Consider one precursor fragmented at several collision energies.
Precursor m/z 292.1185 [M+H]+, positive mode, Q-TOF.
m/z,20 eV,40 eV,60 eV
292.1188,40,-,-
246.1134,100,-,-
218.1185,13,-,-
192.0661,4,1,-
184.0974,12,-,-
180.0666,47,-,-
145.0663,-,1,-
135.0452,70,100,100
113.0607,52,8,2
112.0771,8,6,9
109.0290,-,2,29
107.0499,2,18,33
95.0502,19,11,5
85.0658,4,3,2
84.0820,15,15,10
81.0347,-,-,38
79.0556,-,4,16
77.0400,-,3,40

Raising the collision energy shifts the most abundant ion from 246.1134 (C14H16NO3+) to 135.0452 (C8H7O2+).
Anyone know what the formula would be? C15H17NO5. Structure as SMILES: CC(NC(=O)C1COc2ccccc2O1)(C(=O)O)C1CC1.
